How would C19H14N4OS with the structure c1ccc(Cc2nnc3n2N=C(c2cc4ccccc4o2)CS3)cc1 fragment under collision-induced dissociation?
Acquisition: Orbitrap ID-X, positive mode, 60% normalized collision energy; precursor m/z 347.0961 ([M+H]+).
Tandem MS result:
peaks = [(204.0590, 9, "C10H10N3S+"), (188.0164, 3, "C10H6NOS+"), (175.0324, 7, "C9H7N2S+"), (157.0521, 8, "C10H7NO+"), (156.0442, 13, "C10H6NO+"), (148.0214, 3), (145.0759, 25), (144.0442, 11, "C9H6NO+"), (128.0494, 4, "C9H6N+"), (118.0650, 6, "C8H8N+"), (117.0571, 73, "C8H7N+"), (116.0493, 5, "C8H6N+"), (107.0489, 2), (98.0057, 3), (91.0541, 100, "C7H7+"), (57.9872, 2, "C2H2S+")]
